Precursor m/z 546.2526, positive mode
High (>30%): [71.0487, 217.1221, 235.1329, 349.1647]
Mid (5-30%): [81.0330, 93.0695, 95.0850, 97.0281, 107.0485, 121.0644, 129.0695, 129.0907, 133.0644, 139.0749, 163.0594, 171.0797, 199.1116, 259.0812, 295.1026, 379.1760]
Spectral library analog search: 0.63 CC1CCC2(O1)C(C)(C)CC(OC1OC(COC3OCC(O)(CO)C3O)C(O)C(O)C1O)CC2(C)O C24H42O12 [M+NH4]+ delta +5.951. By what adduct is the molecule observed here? [M+NH4]+. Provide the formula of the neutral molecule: C25H36O12. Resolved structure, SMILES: OC1C(CO)OC(OC(CCO)CCC=CC#CC#CC=CCO)C(OC2OCC(O)C(O)C2O)C1O. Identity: Coreoside b. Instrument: Orbitrap ID-X. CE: 15% (normalized).
